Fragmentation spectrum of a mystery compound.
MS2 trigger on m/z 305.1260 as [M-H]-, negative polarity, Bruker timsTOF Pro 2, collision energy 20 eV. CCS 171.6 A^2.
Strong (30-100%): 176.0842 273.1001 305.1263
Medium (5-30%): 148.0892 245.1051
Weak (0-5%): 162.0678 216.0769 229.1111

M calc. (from [M-H]-): 305.1260 + 1.0073 = 306.1333 Da
Candidate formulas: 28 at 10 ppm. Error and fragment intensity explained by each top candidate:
C14H18N4O4 +1.5 ppm, 100%
C12H23N2O5P -3.9 ppm, 100%
C12H15FN8O -6.6 ppm, 100%
Tied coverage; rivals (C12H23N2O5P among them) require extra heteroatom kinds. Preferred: C14H18N4O4, +1.5 ppm, RDBE 8.
Sub-formulas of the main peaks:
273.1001 C13H13N4O3-, loss of methanol (CH4O)
245.1051 C12H13N4O2-, loss of C2H4O2
176.0842 C9H10N3O-, loss of C5H7NO3
148.0892 C8H10N3-, loss of C6H7NO4
Note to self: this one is CC(NC(=O)Cc1c(C)nc2cc(=O)[nH]n2c1C)C(=O)OC, C14H18N4O4.
